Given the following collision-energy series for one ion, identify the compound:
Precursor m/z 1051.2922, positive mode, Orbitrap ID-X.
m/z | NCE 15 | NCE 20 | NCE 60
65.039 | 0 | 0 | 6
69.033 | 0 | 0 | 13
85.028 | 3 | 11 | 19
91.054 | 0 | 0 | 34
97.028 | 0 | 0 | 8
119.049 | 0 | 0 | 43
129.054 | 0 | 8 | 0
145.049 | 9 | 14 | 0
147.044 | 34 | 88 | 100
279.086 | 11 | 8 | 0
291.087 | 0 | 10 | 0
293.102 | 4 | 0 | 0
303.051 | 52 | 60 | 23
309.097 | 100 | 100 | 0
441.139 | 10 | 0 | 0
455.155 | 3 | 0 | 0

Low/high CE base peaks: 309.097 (C15H17O7+) / 147.044 (C9H7O2+).
adduct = [M+H]+
formula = C47H54O27
smiles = CC1OC(OCC2OC(Oc3c(-c4ccc(O)c(O)c4)oc4cc(O)cc(O)c4c3=O)C(OC(=O)C=Cc3ccc(O)cc3)C(OC3OCC(O)C(O)C3O)C2O)C(O)C(OC2OC(CO)C(O)C(O)C2O)C1O
name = Camelliquercetiside A
reported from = Camellia sinensis
